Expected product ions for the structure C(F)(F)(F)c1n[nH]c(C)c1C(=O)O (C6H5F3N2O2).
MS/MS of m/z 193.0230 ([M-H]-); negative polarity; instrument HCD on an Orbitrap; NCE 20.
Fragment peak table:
- 173.016  1.00
- 153.010  0.82
- 125.004  0.57
- 97.009  0.14
- 193.022  0.14
- 149.033  0.03
